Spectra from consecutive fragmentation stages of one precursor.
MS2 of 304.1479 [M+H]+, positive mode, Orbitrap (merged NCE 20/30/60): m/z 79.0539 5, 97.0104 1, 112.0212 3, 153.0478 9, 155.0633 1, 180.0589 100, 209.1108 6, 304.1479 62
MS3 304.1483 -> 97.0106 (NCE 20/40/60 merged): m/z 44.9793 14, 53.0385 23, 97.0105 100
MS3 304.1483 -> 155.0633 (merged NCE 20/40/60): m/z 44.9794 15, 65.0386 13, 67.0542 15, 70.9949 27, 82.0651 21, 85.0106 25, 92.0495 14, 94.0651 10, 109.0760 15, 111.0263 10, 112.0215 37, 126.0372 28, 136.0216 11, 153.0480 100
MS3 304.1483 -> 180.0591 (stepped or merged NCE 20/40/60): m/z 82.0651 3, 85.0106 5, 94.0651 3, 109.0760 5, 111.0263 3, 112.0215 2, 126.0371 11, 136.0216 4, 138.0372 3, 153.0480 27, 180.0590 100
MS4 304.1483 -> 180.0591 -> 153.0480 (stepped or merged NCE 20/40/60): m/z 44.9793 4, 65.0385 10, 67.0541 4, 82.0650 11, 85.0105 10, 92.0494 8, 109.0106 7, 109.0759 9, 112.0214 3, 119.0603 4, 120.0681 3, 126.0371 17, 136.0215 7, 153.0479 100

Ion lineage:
C16H22N3OS+ -(C8H12O)-> C8H10N3S+ -(CHN)-> C7H9N2S+
1. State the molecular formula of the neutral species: C16H21N3OS
2. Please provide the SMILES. Cc1cc(C)c2sc(NC(=O)CCC3CCCC3)nc2n1
